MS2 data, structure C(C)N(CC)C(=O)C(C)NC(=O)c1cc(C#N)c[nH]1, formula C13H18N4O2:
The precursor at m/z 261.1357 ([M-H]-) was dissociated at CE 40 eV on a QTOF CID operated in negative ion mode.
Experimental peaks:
90.0229:23 91.0307:100 103.0305:6 116.0251:4 117.0462:21 118.0177:12 129.0332:22 144.0575:15 147.0442:2 160.0518:29 188.0464:2
